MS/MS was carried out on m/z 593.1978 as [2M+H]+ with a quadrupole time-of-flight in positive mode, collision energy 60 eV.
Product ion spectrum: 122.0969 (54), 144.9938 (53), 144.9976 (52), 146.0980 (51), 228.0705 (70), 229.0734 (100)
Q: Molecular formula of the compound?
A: C12H16N4O3S
Q: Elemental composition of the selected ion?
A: C24H33N8O6S2+
Q: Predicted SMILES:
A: n1(C2CCCN(S(=O)(=O)c3ccc(C)o3)C2)ccnn1
Q: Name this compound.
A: 1-[(5-methylfuran-2-yl)sulfonyl]-3-(1H-1,2,3-triazol-1-yl)piperidine
